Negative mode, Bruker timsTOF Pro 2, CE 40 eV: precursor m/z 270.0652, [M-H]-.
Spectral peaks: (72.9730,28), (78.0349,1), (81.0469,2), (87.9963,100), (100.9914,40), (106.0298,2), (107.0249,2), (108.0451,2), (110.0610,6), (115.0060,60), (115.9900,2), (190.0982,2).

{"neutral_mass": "271.0724", "formula": "C11H14ClN3O3", "smiles": "C1CCCC(C(=O)O)N1C(=O)c1c(Cl)cnn1C"}
